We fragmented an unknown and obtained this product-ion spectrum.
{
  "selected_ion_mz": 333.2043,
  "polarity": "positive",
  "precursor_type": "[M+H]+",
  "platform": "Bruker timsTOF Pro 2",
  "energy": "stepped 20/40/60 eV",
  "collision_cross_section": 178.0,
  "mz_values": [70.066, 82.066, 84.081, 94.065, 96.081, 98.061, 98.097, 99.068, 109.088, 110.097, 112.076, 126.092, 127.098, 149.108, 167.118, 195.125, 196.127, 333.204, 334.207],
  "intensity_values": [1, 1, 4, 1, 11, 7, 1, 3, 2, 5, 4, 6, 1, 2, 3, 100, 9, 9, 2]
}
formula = C16H24N6O2
smiles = OC1(Cn2ccnn2)CCCN(Cc2nc(C3CCCC3)no2)C1
name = 1-[(3-cyclopentyl-1,2,4-oxadiazol-5-yl)methyl]-3-[(1H-1,2,3-triazol-1-yl)methyl]piperidin-3-ol
